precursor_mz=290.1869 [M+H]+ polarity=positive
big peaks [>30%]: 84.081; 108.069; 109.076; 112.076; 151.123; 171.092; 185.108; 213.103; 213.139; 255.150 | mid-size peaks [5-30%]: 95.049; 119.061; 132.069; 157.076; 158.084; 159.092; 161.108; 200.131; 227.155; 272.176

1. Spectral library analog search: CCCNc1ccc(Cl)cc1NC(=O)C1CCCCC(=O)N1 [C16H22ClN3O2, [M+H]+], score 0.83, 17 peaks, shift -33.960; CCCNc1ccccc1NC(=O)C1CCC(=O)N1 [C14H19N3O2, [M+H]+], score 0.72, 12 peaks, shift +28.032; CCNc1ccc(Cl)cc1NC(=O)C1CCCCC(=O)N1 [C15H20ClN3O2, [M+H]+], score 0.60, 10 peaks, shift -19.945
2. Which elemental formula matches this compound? C16H23N3O2
3. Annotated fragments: 185.108 C12H13N2+, 109.076 C6H9N2+, 108.069 C6H8N2+
4. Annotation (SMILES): CCCNc1ccccc1NC(=O)C1CCCCC(=O)N1
5. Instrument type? Bruker timsTOF Pro 2
6. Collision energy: 40 eV
7. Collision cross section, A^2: 171.9
